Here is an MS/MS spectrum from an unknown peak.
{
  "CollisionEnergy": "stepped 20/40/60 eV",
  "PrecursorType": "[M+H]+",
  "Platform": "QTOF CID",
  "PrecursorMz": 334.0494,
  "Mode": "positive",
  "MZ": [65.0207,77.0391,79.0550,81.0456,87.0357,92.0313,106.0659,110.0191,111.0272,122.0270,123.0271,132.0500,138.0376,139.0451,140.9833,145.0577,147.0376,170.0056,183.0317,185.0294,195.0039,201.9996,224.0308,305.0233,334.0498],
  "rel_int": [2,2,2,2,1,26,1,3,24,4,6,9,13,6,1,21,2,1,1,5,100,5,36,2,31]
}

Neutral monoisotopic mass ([M+H]+): 334.0494 - 1.0073 = 333.0421 Da
Q: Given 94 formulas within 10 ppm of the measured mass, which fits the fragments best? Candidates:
C9H14F2NO8P -1.2 ppm, 100%
C12H13F2N3O2S2 +1.2 ppm, 100%
C8H9F5N5O2P +2.2 ppm, 100%
C11H9F2N3O7 +3.8 ppm, 100%
NOTE: C12H13F2N3O2S2 and C11H9F2N3O7 tie on coverage -> reporting C12H13F2N3O2S2 (+1.2 ppm, RDBE 7)
Fragment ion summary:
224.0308 C9H10N3S2+, loss of C3H4F2O2
201.9996 C7H8NO2S2+, loss of C5H6F2N2
195.0039 C5H5F2N2O2S+, loss of C7H9NS
139.0451 C7H9NS+, loss of C5H5F2N2O2S
138.0376 C7H8NS+, loss of C5H6F2N2O2S
Fragments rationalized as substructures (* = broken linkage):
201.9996 *S(=O)(=O)N1CCc2sccc2C1
195.0039 *S(=O)(=O)c1cnn(CC(F)F)c1
139.0451 *N1CCc2sccc2C1
138.0376 *N1CCc2sccc2C1
Solution: 1-(2,2-difluoroethyl)-4-{4H,5H,6H,7H-thieno[3,2-c]pyridine-5-sulfonyl}-1H-pyrazole (C12H13F2N3O2S2), SMILES O=S(=O)(c1cnn(CC(F)F)c1)N1CCc2sccc2C1.
